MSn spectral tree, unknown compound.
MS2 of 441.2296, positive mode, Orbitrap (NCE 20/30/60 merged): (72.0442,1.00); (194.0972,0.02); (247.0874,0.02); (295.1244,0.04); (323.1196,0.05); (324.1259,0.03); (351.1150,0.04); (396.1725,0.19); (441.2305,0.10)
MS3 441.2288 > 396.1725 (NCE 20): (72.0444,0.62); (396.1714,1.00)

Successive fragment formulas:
C27H29N4O2+ -(C2H7N)-> C25H22N3O2+
Question: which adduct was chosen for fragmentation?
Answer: [M+H]+
Question: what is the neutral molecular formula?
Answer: C27H28N4O2
Question: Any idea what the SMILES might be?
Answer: CN(C)Cc1cccc(N=C(c2ccccc2)c2c(O)[nH]c3cc(C(=O)N(C)C)ccc23)c1
